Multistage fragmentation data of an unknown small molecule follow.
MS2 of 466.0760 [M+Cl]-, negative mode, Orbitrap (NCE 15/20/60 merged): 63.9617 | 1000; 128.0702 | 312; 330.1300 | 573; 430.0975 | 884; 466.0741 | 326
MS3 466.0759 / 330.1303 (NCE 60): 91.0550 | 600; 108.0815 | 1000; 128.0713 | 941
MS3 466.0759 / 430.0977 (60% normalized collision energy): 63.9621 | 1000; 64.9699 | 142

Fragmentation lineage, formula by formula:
C21H22Cl2N3O3S-, minus ClH gives C21H21ClN3O3S-
formula: C21H22ClN3O3S
smiles: O=C(NCCc1c[nH]c2ccccc12)c1ccc(Cl)c(N2CCCCS2(=O)=O)c1
